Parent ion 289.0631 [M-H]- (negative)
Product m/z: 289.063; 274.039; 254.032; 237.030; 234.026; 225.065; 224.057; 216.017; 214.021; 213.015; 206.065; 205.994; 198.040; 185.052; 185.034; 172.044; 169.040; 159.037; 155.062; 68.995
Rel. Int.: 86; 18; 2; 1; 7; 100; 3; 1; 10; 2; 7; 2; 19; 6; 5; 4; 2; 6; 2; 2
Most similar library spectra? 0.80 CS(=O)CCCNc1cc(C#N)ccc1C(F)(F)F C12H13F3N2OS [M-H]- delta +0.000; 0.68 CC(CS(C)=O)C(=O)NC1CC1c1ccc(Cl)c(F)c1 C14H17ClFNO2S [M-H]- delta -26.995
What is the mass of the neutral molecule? 290.0701
What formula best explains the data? C12H13F3N2OS
Annotate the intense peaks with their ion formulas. 274.039 C11H9F3N2OS-; 234.026 C11H7FN2OS-; 225.065 C11H8F3N2-
Can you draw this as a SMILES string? CS(=O)CCCNc1ccc(C(F)(F)F)c(C#N)c1
Which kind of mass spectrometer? Bruker timsTOF Pro 2
Collision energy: 20 eV
Collision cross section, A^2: 157.9
